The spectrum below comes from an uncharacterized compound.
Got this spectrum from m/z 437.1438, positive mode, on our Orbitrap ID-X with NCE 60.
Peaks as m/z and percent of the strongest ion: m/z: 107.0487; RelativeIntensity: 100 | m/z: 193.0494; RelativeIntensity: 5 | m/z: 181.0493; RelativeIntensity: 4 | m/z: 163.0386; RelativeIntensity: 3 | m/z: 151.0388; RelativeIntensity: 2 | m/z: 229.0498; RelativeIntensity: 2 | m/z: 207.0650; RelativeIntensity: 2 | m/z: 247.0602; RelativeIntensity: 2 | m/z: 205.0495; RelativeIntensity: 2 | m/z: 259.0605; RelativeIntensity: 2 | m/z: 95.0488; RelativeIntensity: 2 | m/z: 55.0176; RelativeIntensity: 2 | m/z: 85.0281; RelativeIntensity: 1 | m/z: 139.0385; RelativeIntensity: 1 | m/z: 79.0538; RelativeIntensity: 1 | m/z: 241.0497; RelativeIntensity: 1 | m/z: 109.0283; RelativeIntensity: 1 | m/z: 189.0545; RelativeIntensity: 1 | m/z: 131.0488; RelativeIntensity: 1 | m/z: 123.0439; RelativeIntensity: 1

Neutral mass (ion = [M+H]+): 437.1438 - 1.0073 = 436.1365 Da.
Filtering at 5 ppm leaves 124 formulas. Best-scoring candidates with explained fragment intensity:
C15H17FN10O5 -0.5 ppm, 100%
C15H25FN6O4S2 +0.6 ppm, 100%
C21H24O10 -1.0 ppm, 100%
Candidate C21H24O10 preferred (-1.0 ppm, RDBE 10); candidates such as C15H17FN10O5 achieve the same coverage only with more heteroatom kinds.
Top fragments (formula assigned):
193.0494 C10H9O4+, loss of C11H16O6
181.0493 C9H9O4+, loss of C12H16O6
163.0386 C9H7O3+, loss of C12H18O7
107.0487 C7H7O+, loss of C14H18O9; hydroxybenzyl
Class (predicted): Phenylpropanoids and polyketides / Linear 1,3-diarylpropanoids
Biological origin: Aspalathus linearis
Confirmed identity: Nothofagin, C21H24O10, O=C(CCc1ccc(O)cc1)c1c(O)cc(O)c(C2OC(CO)C(O)C(O)C2O)c1O
